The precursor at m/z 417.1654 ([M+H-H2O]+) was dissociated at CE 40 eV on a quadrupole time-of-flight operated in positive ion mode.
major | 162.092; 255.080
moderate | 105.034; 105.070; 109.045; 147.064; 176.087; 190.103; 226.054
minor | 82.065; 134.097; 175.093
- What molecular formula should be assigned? C22H27FN2O4S
- Write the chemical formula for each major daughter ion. 226.054 C10H12NO3S+; 176.087 C11H11FN+; 162.092 C10H12NO+; 109.045 C7H6F+; 105.070 C8H9+
- Name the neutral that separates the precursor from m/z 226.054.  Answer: C12H14FN
- Diagnostic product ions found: 109.045 = fluorobenzyl, 105.034 = benzoyl
- What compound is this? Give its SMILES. CCN(C)C(=O)c1cccc(S(=O)(=O)N2CCC(O)(Cc3ccccc3F)CC2)c1
